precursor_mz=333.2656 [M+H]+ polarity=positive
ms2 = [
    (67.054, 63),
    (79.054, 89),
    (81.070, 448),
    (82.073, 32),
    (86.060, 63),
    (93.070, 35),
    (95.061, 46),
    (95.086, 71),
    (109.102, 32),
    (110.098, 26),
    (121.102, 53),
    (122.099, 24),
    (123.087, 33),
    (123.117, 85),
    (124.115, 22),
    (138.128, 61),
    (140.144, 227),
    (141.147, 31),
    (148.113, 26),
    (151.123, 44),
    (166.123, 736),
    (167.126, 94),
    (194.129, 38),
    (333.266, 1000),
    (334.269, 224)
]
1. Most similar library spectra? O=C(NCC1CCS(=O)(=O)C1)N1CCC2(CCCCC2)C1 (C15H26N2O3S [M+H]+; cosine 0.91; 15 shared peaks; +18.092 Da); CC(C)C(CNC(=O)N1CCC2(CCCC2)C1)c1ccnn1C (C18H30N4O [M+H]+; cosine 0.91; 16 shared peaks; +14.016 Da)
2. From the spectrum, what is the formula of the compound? C19H32N4O
3. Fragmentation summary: 166.123 C10H16NO+, 140.144 C9H18N+, 123.117 C9H15+, 95.086 C7H11+, 86.060 C4H8NO+, 81.070 C6H9+, 79.054 C6H7+, 67.054 C5H7+
4. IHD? 6
5. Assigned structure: CC(C)C(CNC(=O)N1CCC2(CCCCC2)C1)c1ccnn1C
6. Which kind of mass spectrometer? Bruker timsTOF Pro 2
7. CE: stepped 20/40/60 eV
8. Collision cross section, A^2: 188.9
